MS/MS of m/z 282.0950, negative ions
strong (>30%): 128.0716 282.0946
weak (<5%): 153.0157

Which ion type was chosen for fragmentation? [M-H]-. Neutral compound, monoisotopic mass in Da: 283.1020. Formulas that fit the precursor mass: C14H15F2NO3 (+1.0 ppm), C11H20Cl2FN3 (+1.6 ppm), C9H15F6NO2 (+5.6 ppm), C20H13NO (+9.1 ppm); 26 CHNOPSFCl formulas within 10 ppm. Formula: C14H15F2NO3. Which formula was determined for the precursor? C14H14F2NO3-. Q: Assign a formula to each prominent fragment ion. 153.0157 C8H3F2O-, 128.0716 C6H10NO2-. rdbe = 7. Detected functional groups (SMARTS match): carboxylic acid; amide; benzene ring; aryl fluoride. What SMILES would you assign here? O=C(Cc1ccc(F)c(F)c1)NC1CCCC1C(=O)O. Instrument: Bruker timsTOF Pro 2. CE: 20 eV. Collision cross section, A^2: 165.8.
